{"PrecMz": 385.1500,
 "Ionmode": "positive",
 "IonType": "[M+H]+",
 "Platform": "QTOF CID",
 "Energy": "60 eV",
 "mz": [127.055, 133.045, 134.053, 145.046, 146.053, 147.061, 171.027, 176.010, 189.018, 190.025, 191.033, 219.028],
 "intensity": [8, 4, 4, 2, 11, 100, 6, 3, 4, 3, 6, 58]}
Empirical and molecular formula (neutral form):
C20H21FN4OS
2D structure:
Cc1sc(C(=O)N2CCN(c3cnn(C)c3)CC2)cc1-c1ccc(F)cc1
Which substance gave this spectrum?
1-[4-(4-fluorophenyl)-5-methylthiophene-2-carbonyl]-4-(1-methyl-1H-pyrazol-4-yl)piperazine
